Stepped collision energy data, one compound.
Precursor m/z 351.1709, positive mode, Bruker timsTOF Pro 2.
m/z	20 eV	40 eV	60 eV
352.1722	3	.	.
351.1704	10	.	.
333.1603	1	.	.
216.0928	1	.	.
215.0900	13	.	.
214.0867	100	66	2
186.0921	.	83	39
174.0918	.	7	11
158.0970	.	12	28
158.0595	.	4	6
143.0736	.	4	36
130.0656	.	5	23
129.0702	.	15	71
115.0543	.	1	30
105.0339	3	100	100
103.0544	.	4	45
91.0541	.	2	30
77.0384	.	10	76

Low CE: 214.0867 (C13H12NO2+) most intense. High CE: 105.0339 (C7H5O+) most intense.
Adduct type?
[M+H]+
Annotate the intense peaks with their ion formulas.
214.0867 C13H12NO2+; 186.0921 C12H12NO+; 174.0918 C11H12NO+; 158.0970 C11H12N+; 143.0736 C10H9N+; 130.0656 C9H8N+; 105.0339 C7H5O+; 103.0544 C8H7+
Best-fit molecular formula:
C21H22N2O3
Title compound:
N-[4-(methoxymethyl)phenyl]-4-(5-phenyl-1,3-oxazol-2-yl)butanamide
Translate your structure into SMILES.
COCc1ccc(NC(=O)CCCc2ncc(-c3ccccc3)o2)cc1
